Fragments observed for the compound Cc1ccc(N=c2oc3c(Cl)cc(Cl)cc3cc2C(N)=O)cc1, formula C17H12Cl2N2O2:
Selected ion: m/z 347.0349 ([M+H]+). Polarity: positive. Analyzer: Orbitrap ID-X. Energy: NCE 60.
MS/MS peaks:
over 30%: 91.054. 5 to 30%: 330.008 274.018 267.044 119.060 109.064 65.038. up to 5%: 314.984 302.013 295.040 238.042 204.080.
